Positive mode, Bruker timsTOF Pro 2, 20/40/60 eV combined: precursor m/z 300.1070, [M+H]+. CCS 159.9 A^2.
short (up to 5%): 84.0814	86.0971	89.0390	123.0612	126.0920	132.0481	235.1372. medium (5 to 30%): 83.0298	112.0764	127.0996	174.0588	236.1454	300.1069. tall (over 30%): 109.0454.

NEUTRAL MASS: 299.0991
PRECURSOR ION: C14H19FNO3S+
FRAGMENTS: 174.0588 C7H12NO2S+; 112.0764 C6H10NO+; 109.0454 C7H6F+
DIAGNOSTIC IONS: 109.0454 = fluorobenzyl, 84.0814 = tetrahydropyridinium (piperidine type)
FORMULA: C14H18FNO3S
RDBE: 6
GROUPS: amide, benzene ring, piperidine, aryl fluoride
SMILES: O=C(CS(=O)(=O)Cc1cccc(F)c1)N1CCCCC1
NAME: 2-[(3-fluorophenyl)methanesulfonyl]-1-(piperidin-1-yl)ethan-1-one
